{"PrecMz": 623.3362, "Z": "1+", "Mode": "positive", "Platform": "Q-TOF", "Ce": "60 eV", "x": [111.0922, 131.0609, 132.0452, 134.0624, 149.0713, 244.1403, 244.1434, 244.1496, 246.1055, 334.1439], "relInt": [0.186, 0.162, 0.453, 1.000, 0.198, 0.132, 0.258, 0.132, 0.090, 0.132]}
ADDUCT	[2M+H]+
FORMULA	C18H21N3O2
PRECURSOR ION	C36H43N6O4+
FRAGMENTS	244.1434 C14H18N3O+; 134.0624 C8H8NO+; 132.0452 C8H6NO+
SMILES	CN(C(=O)C1CC1)c1ccccc1-c1nc(C2CCCC2)no1
